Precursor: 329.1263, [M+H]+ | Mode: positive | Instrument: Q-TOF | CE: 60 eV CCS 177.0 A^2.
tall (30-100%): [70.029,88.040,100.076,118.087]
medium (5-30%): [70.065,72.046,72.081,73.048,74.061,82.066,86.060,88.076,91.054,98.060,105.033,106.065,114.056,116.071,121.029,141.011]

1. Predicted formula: C15H21ClN2O4
2. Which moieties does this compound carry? alcohol, urea, benzene ring, morpholine, aryl chloride
3. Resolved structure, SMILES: N(CC(C)Oc1cccc(Cl)c1)C(=O)N1CCOC(CO)C1
